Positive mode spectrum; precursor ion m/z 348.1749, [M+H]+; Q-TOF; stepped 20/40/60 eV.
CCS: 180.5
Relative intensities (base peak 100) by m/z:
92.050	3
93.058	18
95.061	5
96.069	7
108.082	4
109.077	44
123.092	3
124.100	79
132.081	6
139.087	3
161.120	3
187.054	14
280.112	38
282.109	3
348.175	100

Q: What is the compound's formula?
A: C18H25N3O2S
Q: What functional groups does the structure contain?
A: aniline nitrogen; sulfonamide; benzene ring; pyrazole
Q: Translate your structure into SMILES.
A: CCn1nc(C)c(S(=O)(=O)N(c2ccccc2)C2CCCC2)c1C
Q: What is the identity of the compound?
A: N-cyclopentyl-1-ethyl-3,5-dimethyl-N-phenyl-1H-pyrazole-4-sulfonamide
